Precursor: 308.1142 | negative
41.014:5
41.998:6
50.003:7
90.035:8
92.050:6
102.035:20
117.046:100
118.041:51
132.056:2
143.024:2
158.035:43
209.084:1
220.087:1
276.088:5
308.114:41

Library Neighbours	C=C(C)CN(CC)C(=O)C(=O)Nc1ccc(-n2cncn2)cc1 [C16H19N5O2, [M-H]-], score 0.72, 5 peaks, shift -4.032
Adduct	[M-H]-
Neutral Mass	309.1226
Formula	C16H15N5O2
Fragments	158.035 C8H4N3O-, 118.041 C6H4N3-, 117.046 C7H5N2-, 102.035 C7H4N-, 90.035 C6H4N-
Smiles	COc1ccccc1C=NNC(=O)Cn1nc2ccccc2n1
Instrument	Orbitrap ID-X, MSn scans merged into one pseudo-MS2
Collision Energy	stepped or merged NCE 20/30/40/60
